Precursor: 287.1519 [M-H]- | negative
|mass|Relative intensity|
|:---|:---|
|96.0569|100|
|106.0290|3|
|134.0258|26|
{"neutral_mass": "288.1586", "candidate_formulas": "C7H22ClFN8O (+0.9 ppm), C15H20N4O2 (+1.9 ppm), C15H28OS2 (+3.5 ppm), C14H24O6 (+6.6 ppm); 15 CHNOPSFCl formulas within 10 ppm", "formula": "C15H20N4O2", "fragments": "134.0258 C7H4NO2-; 106.0290 C6H4NO-; 96.0569 C4H6N3-", "smiles": "COc1ccc(NC(=O)CC(C)n2nc(C)nc2C)cc1", "instrument": "Bruker timsTOF Pro 2", "collision_energy": "40 eV", "ccs": "177.8"}
